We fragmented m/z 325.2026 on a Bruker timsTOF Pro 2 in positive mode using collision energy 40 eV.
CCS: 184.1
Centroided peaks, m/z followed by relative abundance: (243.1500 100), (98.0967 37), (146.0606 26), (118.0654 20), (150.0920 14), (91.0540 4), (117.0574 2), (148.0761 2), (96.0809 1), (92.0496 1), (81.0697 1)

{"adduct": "[M+H]+", "formula": "C19H24N4O", "name": "3-(2-{2-[(4-methyl-1H-pyrazol-1-yl)methyl]piperidine-1-carbonyl}cyclopropyl)pyridine", "smiles": "Cc1cnn(CC2CCCCN2C(=O)C2CC2c2cccnc2)c1"}
